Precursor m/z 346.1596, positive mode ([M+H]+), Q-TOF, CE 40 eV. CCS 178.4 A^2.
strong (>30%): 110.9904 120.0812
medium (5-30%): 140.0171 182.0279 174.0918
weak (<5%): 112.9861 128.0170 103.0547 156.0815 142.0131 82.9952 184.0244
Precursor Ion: C18H24N3O2S+
Formula: C18H23N3O2S
Groups: amide, tertiary amine, benzene ring, thiophene
Smiles: CN(C)C(CNC(=O)CCNC(=O)c1ccsc1)c1ccccc1
